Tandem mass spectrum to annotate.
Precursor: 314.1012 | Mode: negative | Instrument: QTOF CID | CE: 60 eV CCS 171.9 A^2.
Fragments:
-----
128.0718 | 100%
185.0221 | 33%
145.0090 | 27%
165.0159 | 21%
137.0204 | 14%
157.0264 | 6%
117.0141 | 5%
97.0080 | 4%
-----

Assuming [M-H]-, subtracting the adduct gives 314.1012 + 1.0073 = 315.1085 Da for the neutral.
Formula: C15H16F3NO3, +0.8 ppm, RDBE 7 (one of 47 candidates at 10 ppm).
Explaining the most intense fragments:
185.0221 C9H4F3O-, loss of C6H11NO2
165.0159 C9H3F2O-, loss of C6H12FNO2
145.0090 C9H2FO-, loss of C6H13F2NO2
137.0204 C8H3F2-, loss of C7H12FNO3
128.0718 C6H10NO2-, loss of C9H5F3O
Here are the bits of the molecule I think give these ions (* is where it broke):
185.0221 *C(=O)Cc1ccc(C(F)(F)F)cc1
128.0718 *N1CCCC(C(=O)O)C1
Candidate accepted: O=C(O)C1CCCN(C(=O)Cc2ccc(C(F)(F)F)cc2)C1, C15H16F3NO3.
